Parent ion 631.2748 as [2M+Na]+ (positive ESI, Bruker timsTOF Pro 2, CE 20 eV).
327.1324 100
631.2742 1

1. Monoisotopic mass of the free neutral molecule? 304.1423
2. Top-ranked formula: C16H20N2O4
